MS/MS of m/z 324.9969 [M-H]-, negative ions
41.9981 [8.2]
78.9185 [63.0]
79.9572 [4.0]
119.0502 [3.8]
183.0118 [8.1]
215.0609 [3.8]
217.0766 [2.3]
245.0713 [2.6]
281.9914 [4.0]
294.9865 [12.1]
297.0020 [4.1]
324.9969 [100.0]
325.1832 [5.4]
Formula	C16H11BrN2O
Fragments	297.0020 C15H10BrN2-, 294.9865 C15H8BrN2-, 281.9914 C15H9BrN-, 78.9185 Br-, 41.9981 CNO-
Diagnostic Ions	78.9185 = bromide, 41.9981 = cyanate
Class	Organoheterocyclic compounds / Benzazepines
Smiles	O=C1Cc2c([nH]c3ccc(Br)cc23)-c2ccccc2N1
Name	kenpaullone
Instrument	Orbitrap ID-X, MSn scans merged into one pseudo-MS2
Collision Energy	NCE 20/40/45/60 merged
